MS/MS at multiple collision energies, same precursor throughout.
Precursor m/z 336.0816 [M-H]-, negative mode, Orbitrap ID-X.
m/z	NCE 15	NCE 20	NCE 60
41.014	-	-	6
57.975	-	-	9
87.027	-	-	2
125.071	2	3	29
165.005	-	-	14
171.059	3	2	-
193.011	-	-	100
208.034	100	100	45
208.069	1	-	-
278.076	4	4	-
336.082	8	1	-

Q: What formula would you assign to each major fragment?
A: 208.034 C9H7FN3S-
Q: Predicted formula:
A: C15H16FN3O3S
Q: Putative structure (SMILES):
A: O=C(O)CSc1nnc(-c2ccc(F)cc2)n1CC1CCCO1
